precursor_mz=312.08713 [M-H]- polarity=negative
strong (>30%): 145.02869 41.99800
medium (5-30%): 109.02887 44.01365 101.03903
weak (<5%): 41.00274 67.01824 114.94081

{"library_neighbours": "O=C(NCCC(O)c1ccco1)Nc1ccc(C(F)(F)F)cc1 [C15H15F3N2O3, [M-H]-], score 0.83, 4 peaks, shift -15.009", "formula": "C17H15NO5", "precursor_ion": "C17H14NO5-", "groups": "amide; alcohol; benzene ring; furan", "smiles": "O=C(NCCC(O)c1ccco1)c1cc(=O)c2ccccc2o1", "instrument": "Orbitrap ID-X", "collision_energy": "60% (normalized)"}
